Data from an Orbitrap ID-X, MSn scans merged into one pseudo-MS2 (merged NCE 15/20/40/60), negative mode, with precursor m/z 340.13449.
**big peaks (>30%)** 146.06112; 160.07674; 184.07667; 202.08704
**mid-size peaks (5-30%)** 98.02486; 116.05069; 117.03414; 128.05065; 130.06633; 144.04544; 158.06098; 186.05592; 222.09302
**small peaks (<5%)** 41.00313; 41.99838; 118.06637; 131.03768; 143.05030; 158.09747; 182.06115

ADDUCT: [M-H]-
FORMULA: C20H20FNO3
FRAGMENTS: 222.09302 C12H13FNO2-, 202.08704 C12H12NO2-, 184.07667 C12H10NO-, 160.07674 C10H10NO-, 146.06112 C9H8NO-, 144.04544 C9H6NO-, 130.06633 C9H8N-, 117.03414 C8H5O-
GROUPS: amide, alcohol, benzene ring, furan, aryl fluoride
SMILES: c1cccc(F)c1CCC(=O)NCC(C)(O)c1cc2ccccc2o1
NAME: N-[2-(1-benzofuran-2-yl)-2-hydroxypropyl]-3-(2-fluorophenyl)propanamide
